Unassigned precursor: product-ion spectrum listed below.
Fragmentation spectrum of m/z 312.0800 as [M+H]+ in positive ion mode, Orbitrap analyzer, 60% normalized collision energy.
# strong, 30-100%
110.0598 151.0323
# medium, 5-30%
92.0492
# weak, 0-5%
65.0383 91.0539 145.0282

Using [M+H]+, the arithmetic 312.0800 - 1.0073 gives 311.0727 Da for M.
Even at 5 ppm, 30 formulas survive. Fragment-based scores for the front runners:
C16H13N3O2S -0.4 ppm, 100%
C15H15ClFNO3 +0.9 ppm, 100%
C14H15FNO4P +1.4 ppm, 100%
Tie-break: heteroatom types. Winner C16H13N3O2S (-0.4 ppm, RDBE 12); runner-up C15H15ClFNO3 needs more element kinds.
Fragment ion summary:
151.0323 C7H7N2S+, loss of C9H7NO2
92.0492 C6H6N+, loss of C10H8N2O2S
Bond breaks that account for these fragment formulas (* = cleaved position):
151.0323 *C(=S)Nc1cccc(C)n1
92.0492 *c1cccc(C)n1
Pretty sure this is Cc1cccc(NC(=S)NC(=O)c2cc3ccccc3o2)n1 - formula checks out as C16H13N3O2S.
